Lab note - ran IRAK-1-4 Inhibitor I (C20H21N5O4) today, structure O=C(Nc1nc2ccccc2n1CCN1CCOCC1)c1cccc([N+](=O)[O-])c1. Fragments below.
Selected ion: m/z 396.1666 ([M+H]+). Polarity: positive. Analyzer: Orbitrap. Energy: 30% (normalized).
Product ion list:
[114.0909, 100] = C6H12NO+; [309.0985, 8] = C16H13N4O3+
